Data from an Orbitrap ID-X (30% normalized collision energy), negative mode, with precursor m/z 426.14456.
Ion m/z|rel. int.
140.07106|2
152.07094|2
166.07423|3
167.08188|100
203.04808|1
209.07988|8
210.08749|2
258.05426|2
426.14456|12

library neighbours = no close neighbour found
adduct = [M-H]-
candidate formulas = C20H21F4N3O3 (-0.2 ppm), C17H26Cl2F3N5 (+0.2 ppm), C15H27F2N5O3S2 (-1.2 ppm), C24H24F2NO2P (+1.3 ppm), C17H25N5O6S (-1.7 ppm); 90 CHNOPSFCl formulas within 5 ppm
formula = C20H21F4N3O3
smiles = O=C(NCC1(c2cc(F)cc(C(F)(F)F)c2)CC1)Nc1cc(C2CCOCC2)on1
